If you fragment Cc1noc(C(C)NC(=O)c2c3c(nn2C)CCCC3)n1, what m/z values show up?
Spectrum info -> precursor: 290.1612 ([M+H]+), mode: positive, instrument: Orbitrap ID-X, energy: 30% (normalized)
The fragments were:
strong (>30%): 163.0867 [C9H11N2O+]
medium (5-30%): 137.1075 [C8H13N2+] 206.1290 [C11H16N3O+]
weak (<5%): 290.1616 [C14H20N5O2+]
